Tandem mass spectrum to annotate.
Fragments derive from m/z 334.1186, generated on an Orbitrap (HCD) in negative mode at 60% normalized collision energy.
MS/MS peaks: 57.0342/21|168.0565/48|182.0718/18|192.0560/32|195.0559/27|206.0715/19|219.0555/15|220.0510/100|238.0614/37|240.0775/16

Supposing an [M-H]- ion, M works out to 334.1186 + 1.0073 = 335.1259 Da.
Even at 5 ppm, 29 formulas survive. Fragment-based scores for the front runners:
C12H14FN9O2 +1.3 ppm, 100%
C9H15F2N9O3 -2.1 ppm, 100%
C19H17N3O3 -3.3 ppm, 100%
C10H19FN7O3P -3.7 ppm, 100%
Coverage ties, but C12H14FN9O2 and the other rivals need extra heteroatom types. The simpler C19H17N3O3 is right (-3.3 ppm; RDBE 13).
Interpreting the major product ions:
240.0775 C13H10N3O2-, loss of C6H6O
238.0614 C13H8N3O2-, loss of C6H8O
220.0510 C13H6N3O-, loss of C6H10O2
206.0715 C13H8N3-, loss of C6H8O3
195.0559 C12H7N2O-, loss of C7H9NO2
192.0560 C12H6N3-, loss of C7H10O3
182.0718 C11H8N3-, loss of C8H8O3
Chemotaxonomic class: Organoheterocyclic compounds > Diazanaphthalenes > Benzodiazines
Assigned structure c1cc(C)oc1CNc1ncnc2ccc(-c3ccc(CO)o3)cc12; molecular formula C19H17N3O3.
